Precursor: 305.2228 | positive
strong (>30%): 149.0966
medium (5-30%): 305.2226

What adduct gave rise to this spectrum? [M+H]+
Provide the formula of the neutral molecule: C18H28N2O2
Annotated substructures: amide, methoxy, tertiary amine, benzene ring, piperidine
SMILES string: CNC(=O)CC1CCN(Cc2cc(C)c(OC)c(C)c2)CC1
Instrument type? Bruker timsTOF Pro 2
Energy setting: 20 eV
CCS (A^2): 174.5
